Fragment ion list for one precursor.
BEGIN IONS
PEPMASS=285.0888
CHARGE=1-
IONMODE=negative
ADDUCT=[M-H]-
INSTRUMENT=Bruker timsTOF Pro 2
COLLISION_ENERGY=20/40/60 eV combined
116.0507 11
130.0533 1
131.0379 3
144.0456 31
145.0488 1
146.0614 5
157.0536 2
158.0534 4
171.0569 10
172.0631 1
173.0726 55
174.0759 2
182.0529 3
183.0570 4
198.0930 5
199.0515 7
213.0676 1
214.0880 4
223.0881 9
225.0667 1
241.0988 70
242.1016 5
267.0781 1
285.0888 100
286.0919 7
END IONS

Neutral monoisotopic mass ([M-H]-): 285.0888 + 1.0073 = 286.0961 Da
Searched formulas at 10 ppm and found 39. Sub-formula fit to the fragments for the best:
C7H16ClFN6O3 +1.5 ppm, 86%
C15H14N2O4 +2.5 ppm, 89%
C13H11FN6O -6.2 ppm, 55%
C8H11FN8O3 +7.9 ppm, 55%
C15H14N2O4 accounts for the largest share of fragment intensity and is selected (+2.5 ppm, RDBE 10).
Can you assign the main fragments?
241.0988 C14H13N2O2-, loss of carbon dioxide (CO2)
173.0726 C10H9N2O-, loss of C5H4O3
171.0569 C10H7N2O-, loss of C5H6O3
144.0456 C9H6NO-, loss of C6H7NO3
116.0507 C8H6N-, loss of C7H7NO4
These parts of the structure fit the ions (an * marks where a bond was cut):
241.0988 *C1CC1C(=O)NCc1cc(=O)[nH]c2ccccc12
173.0726 *NCc1cc(=O)[nH]c2ccccc12
171.0569 *NCc1cc(=O)[nH]c2ccccc12
144.0456 *c1cc(=O)[nH]c2ccccc12
In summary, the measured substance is O=C(O)C1CC1C(=O)NCc1cc(=O)[nH]c2ccccc12, of composition C15H14N2O4.
